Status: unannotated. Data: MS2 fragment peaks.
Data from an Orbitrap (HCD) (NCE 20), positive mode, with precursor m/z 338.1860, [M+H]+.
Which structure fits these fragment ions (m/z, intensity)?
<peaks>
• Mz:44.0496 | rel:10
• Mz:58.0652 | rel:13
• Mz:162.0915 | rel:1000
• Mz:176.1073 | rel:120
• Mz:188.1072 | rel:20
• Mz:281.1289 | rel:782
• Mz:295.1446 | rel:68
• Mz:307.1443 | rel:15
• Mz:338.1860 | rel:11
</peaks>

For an [M+H]+ ion, the uncharged species has mass 338.1860 - 1.0073 = 337.1787 Da.
Accurate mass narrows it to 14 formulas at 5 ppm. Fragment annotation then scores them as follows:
C20H23N3O2 -0.9 ppm, 100%
C13H20FN9O +3.7 ppm, 57%
C17H24FN3O3 -4.3 ppm, 57%
Result: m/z 281.1289 explained (C17H17N2O2+, C20H23N3O2); not explained (C13H20FN9O).
Taking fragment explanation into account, C20H23N3O2 ranks highest (-0.9 ppm; RDBE 11).
Top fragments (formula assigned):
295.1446 C18H19N2O2+, loss of C2H5N
281.1289 C17H17N2O2+, loss of C3H7N
176.1073 C11H14NO+, loss of C9H10N2O
162.0915 C10H12NO+, loss of C10H12N2O
Cleavage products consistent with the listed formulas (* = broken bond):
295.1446 *CC1(C)c2cc(OC(=O)Nc3ccccc3)ccc2N(C)C1*
281.1289 *C1N(C)c2ccc(OC(=O)Nc3ccccc3)cc2C1(*)C
Assign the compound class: Pyrroloindoles
The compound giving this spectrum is Phenserine, C20H23N3O2, SMILES CN1CCC2(C)c3cc(OC(=O)Nc4ccccc4)ccc3N(C)C12.
